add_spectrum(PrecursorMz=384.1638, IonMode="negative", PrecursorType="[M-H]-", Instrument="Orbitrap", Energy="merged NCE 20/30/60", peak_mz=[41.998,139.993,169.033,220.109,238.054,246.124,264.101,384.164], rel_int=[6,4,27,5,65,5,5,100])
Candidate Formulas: C22H27NO3S (-0.2 ppm), C14H23N7O6 (+0.2 ppm), C15H21F6N5 (+2.5 ppm), C13H27N3O10 (+3.7 ppm); 36 CHNOPSFCl formulas within 5 ppm
Formula: C22H27NO3S
Precursor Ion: C22H26NO3S-
Fragments: 169.033 C8H9O2S-, 139.993 C6H4O2S-, 41.998 CNO-
Smiles: CC(NC(=O)C1(c2cccc(C)c2)CCC1)c1ccc(S(=O)(=O)CC)cc1
